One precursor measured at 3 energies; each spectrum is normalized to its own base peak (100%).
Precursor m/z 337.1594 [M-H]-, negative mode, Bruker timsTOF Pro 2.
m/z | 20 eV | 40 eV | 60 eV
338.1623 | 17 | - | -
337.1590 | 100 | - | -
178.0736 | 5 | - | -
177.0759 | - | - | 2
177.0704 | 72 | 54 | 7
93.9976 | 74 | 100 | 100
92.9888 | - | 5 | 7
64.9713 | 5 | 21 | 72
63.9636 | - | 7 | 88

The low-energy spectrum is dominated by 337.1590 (C17H25N2O3S-), the high-energy spectrum by 93.9976 (CH4NO2S-).
- Peak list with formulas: 177.0704 C6H13N2O2S-, 93.9976 CH4NO2S-, 64.9713 HO2S-, 63.9636 O2S-
- Provide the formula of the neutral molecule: C17H26N2O3S
- What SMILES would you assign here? CNS(=O)(=O)C1CCCN(C(=O)CCc2ccc(C)cc2C)C1
